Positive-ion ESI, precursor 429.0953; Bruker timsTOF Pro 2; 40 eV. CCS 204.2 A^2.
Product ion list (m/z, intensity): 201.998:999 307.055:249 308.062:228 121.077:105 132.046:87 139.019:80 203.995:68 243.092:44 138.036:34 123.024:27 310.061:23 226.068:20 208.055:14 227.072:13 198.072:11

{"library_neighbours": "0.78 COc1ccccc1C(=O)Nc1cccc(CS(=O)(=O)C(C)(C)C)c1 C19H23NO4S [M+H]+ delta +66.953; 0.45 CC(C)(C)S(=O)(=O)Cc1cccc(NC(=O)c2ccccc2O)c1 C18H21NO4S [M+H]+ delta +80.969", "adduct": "[M+H]+", "formula": "C18H21FN2O5S2", "precursor_ion": "C18H22FN2O5S2+", "fragments": "307.055 C14H12FN2O3S+; 201.998 C7H5FNO3S+", "smiles": "CC(C)(C)S(=O)(=O)Cc1cccc(NC(=O)c2ccc(S(N)(=O)=O)c(F)c2)c1"}
